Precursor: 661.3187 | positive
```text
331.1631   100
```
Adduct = [2M+H]+
Formula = C16H21F3N2O2
Fragments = 331.1631 C16H22F3N2O2+
Instrument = Bruker timsTOF Pro 2
Collision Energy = 20 eV
Ccs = 256.6
